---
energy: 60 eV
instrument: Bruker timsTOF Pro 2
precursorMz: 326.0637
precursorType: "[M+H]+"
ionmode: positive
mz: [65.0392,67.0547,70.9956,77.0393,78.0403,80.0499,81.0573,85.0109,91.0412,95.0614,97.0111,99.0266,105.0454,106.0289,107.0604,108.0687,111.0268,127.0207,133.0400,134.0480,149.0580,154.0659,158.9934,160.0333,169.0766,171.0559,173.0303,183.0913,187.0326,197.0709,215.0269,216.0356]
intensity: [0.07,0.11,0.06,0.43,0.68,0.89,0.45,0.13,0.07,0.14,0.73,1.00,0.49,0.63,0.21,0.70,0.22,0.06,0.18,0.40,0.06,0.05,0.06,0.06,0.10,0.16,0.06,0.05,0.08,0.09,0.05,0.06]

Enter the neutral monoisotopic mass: 325.0555. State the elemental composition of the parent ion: C13H16N3O3S2+. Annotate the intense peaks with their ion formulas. 108.0687 C6H8N2+, 105.0454 C6H5N2+, 99.0266 C5H7S+, 97.0111 C5H5S+, 77.0393 C6H5+. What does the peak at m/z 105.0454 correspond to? C6H5N2+. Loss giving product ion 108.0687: C7H8NO3S2. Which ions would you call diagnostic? 77.0393 = phenyl. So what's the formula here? C13H15N3O3S2. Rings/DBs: 8. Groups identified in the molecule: aniline nitrogen; sulfonamide; urea; benzene ring; thiophene. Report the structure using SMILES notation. CCc1ccc(S(=O)(=O)Nc2cccc(NC(N)=O)c2)s1.
